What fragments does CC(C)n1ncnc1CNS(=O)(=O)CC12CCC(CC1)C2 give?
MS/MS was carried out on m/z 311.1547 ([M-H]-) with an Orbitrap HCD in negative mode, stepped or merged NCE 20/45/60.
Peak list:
63.9619 29 O2S-
68.0249 5 C2H2N3-
83.0609 36
173.0635 7 C8H13O2S-
183.0113 4 C6H5N3O2S-
188.0743 22 C8H14NO2S-
269.1073 6 C11H17N4O2S-
311.1549 100 C14H23N4O2S-
